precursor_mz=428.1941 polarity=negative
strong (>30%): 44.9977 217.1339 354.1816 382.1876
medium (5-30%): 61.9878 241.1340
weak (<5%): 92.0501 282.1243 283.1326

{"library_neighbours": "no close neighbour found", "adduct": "[M+HCOO]-", "neutral_mass": "383.1957", "formula": "C20H25N5O3", "smiles": "O=C(Nc1ccc(C(=O)N2CCCCCC2)cc1)c1cn(C2CCOC2)nn1", "name": "N-[4-(azepane-1-carbonyl)phenyl]-1-(oxolan-3-yl)-1H-1,2,3-triazole-4-carboxamide", "instrument": "Orbitrap ID-X", "collision_energy": "NCE 15/20/60 merged"}
